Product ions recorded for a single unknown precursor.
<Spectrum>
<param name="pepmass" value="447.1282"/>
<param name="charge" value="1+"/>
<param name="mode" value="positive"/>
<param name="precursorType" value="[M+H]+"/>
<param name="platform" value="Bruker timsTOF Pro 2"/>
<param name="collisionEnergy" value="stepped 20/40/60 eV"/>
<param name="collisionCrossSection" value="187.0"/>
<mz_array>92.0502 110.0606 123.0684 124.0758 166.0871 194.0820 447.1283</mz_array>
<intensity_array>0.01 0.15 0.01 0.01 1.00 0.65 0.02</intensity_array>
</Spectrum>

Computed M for [M+H]+: 447.1282 - 1.0073 = 446.1209
The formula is C22H27BrN2O3 (+0.9 ppm, RDBE 10).
Taking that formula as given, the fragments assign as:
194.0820 C10H12NO3+, loss of C12H16BrN
166.0871 C9H12NO2+, loss of C13H16BrNO
110.0606 C6H8NO+, loss of C16H20BrNO2
Proposed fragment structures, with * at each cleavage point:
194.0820 *C(=O)C(C)(O)Cn1ccc(C)cc1=O
166.0871 *C(C)(O)Cn1ccc(C)cc1=O
110.0606 *n1ccc(C)cc1=O
What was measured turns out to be Cc1ccn(CC(C)(O)C(=O)N2CCC(C)(c3ccc(Br)cc3)CC2)c(=O)c1, i.e. C22H27BrN2O3.
